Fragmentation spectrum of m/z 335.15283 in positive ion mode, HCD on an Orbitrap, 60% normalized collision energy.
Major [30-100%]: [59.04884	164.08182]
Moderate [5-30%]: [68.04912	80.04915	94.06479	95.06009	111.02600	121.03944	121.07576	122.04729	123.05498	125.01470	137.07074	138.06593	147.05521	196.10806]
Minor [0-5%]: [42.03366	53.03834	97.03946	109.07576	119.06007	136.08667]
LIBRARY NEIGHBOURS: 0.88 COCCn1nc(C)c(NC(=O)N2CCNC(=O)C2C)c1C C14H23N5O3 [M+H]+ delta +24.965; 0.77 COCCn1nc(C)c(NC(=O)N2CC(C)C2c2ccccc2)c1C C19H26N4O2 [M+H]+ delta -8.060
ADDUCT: [M+H]+
CANDIDATE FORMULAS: C11H22F4N4OS (+1.5 ppm), C18H23ClN2O2 (+2.2 ppm), C16H22N4O2S (-2.4 ppm), C10H21F3N4O5 (-2.5 ppm), C12H25ClF2N2O4 (-4.6 ppm); 29 CHNOPSFCl formulas within 5 ppm
FORMULA: C16H22N4O2S
FRAGMENTS: 196.10806 C9H14N3O2+; 164.08182 C8H10N3O+; 59.04884 C3H7O+
GROUPS: methoxy, urea, thiophene, pyrazole
SMILES: COCCn1nc(C)c(NC(=O)N2CCc3sccc3C2)c1C
